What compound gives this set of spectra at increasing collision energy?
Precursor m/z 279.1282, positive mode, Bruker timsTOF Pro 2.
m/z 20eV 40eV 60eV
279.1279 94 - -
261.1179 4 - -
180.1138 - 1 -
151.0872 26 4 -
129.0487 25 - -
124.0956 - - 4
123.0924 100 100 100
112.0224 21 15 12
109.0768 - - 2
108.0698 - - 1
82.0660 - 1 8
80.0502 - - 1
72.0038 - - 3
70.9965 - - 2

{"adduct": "[M+H]+", "fragments": "151.0872 C8H11N2O+, 129.0487 C5H9N2S+, 123.0924 C7H11N2+, 112.0224 C5H6NS+", "formula": "C13H18N4OS", "smiles": "Cc1csc(CNC(=O)Cc2c(C)nn(C)c2C)n1"}
